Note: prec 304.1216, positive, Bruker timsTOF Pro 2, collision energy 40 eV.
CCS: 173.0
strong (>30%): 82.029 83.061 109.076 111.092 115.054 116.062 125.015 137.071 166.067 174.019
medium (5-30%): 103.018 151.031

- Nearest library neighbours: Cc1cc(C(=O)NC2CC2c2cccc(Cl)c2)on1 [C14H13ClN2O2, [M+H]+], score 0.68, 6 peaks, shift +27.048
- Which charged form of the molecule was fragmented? [M+H]+
- Anyone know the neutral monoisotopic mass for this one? 303.1138
- Formulas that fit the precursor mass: C13H21NO5S (+0.9 ppm), C16H18ClN3O (+1.6 ppm), C17H21NS2 (+9.2 ppm), C13H22ClN3OS (-9.5 ppm); 39 CHNOPSFCl formulas within 10 ppm
- Provide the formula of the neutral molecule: C16H18ClN3O
- Detected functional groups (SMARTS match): amide; benzene ring; pyrazole; aryl chloride
- Give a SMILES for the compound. C(C)c1nn(C)cc1C(=O)NC1CC1c1ccc(Cl)cc1
